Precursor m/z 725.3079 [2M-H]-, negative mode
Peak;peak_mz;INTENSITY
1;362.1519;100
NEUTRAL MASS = 363.1583
FORMULA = C21H21N3O3
FRAGMENTS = 362.1519 C21H20N3O3-
INSTRUMENT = Bruker timsTOF Pro 2
COLLISION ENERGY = 20 eV
CCS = 260.0
